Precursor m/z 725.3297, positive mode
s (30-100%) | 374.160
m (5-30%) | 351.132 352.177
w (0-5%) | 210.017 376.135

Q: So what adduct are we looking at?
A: [2M+Na]+
Q: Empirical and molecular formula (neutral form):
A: C19H21N5O2
Q: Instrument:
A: Bruker timsTOF Pro 2
Q: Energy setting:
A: 20/40/60 eV combined
Q: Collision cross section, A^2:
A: 270.0
